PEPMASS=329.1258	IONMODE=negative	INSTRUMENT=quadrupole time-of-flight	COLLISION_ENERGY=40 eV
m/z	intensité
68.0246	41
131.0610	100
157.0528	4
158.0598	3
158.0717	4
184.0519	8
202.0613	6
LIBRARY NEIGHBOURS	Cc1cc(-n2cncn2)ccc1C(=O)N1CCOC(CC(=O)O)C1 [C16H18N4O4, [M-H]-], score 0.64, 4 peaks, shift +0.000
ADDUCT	[M-H]-
FORMULA	C16H18N4O4
FRAGMENTS	184.0519 C10H6N3O-; 158.0717 C9H8N3-; 68.0246 C2H2N3-
SMILES	O=C(O)CC1CN(C(=O)c2ccccc2Cn2cncn2)CCO1
